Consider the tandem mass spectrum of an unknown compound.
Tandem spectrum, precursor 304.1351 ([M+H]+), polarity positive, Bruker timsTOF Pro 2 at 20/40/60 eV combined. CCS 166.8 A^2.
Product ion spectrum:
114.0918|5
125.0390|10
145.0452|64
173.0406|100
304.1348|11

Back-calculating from [M+H]+, 304.1351 - 1.0073 yields a neutral mass of 303.1278 Da.
10 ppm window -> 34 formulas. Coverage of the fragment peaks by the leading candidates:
C8H20F2N5O3P +2.1 ppm, 100%
C17H18FNO3 +2.5 ppm, 100%
C7H19F2N7O2S -3.6 ppm, 100%
C7H16F3N7O3 +3.8 ppm, 100%
C17H18FNO3 or C7H16F3N7O3? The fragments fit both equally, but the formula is C17H18FNO3 (+2.5 ppm, RDBE 9).
So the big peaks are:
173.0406 C11H6FO+, loss of C6H13NO2
145.0452 C10H6F+, loss of C7H13NO3
125.0390 C10H5+, loss of C7H14FNO3
114.0918 C6H12NO+, loss of C11H7FO2
Fragment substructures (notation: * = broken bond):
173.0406 *C(=O)c1ccc(F)c2ccccc12
145.0452 *c1ccc(F)c2ccccc12
125.0390 *c1ccc(*)c2ccccc12
114.0918 *CC1CC(OC)CN1*
The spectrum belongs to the C17H18FNO3 compound COC1CC(CO)N(C(=O)c2ccc(F)c3ccccc23)C1.
